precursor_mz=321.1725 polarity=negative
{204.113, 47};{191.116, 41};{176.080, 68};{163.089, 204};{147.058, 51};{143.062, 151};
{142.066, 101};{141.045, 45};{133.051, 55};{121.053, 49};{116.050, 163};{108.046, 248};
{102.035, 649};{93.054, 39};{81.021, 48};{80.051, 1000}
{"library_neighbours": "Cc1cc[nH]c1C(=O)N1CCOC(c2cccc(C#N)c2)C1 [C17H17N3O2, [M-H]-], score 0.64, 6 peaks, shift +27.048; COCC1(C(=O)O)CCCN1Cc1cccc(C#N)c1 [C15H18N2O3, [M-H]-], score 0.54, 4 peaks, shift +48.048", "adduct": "[M-H]-", "candidate_formulas": "C11H24ClFN8 (+0.4 ppm), C16H31FOS2 (-0.8 ppm), C19H22N4O (+1.3 ppm), C9H20F2N10O (+2.5 ppm), C14H22F4N4 (+5.3 ppm); 25 CHNOPSFCl formulas within 10 ppm", "formula": "C19H22N4O", "precursor_ion": "C19H21N4O-", "fragments": "163.089 C9H11N2O-; 116.050 C8H6N-; 108.046 C6H6NO-; 102.035 C7H4N-; 80.051 C5H6N-", "smiles": "Cc1c[nH]cc1C(=O)N1CCCN(Cc2ccc(C#N)cc2)CC1", "instrument": "Bruker timsTOF Pro 2", "collision_energy": "60 eV", "ccs": "177.9"}
